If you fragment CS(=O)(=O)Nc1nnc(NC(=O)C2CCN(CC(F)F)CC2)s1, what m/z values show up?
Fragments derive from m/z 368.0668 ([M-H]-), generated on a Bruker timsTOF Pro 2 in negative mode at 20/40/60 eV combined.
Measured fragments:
MZ = 72.9868 | abundance = 3
MZ = 113.9996 | abundance = 3
MZ = 115.0082 | abundance = 41
MZ = 118.9919 | abundance = 5
MZ = 192.9858 | abundance = 16
MZ = 216.0959 | abundance = 24
MZ = 290.0903 | abundance = 99
MZ = 304.1054 | abundance = 7
MZ = 368.0679 | abundance = 100
Collision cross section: 186.5
